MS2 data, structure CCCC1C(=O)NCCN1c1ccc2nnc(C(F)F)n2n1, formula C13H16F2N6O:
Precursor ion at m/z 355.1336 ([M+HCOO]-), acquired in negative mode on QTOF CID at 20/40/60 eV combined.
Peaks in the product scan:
149.027:228[C6H2FN4-] 169.034:273[C6H3F2N4-] 198.104:81 266.123:192[C12H14F2N5-] 309.128:999[C13H15F2N6O-]
